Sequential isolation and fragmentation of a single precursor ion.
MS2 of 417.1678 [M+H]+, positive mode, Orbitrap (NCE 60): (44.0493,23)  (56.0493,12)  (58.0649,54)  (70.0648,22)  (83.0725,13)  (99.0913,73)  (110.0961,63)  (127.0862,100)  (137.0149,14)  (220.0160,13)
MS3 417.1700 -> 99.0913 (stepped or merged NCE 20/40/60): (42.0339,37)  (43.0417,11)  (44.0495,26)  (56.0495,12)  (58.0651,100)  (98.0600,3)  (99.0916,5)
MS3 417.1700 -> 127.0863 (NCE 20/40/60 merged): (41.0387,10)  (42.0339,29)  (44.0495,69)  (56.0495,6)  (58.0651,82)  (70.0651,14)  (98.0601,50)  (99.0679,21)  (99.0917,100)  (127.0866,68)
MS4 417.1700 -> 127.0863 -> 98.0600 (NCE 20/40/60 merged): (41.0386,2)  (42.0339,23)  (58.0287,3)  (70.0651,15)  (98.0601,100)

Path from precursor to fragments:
C21H26ClN4O3+ -(C16H15ClN2O3)-> C5H11N2+
C21H26ClN4O3+ -(C15H15ClN2O2)-> C6H11N2O+ -(CH3N)-> C5H8NO+
Q: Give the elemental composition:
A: C21H25ClN4O3
Q: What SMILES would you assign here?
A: CN1CCC(N2CCC(NC(=O)Cc3coc(-c4ccc(Cl)cc4)n3)CC2)C1=O
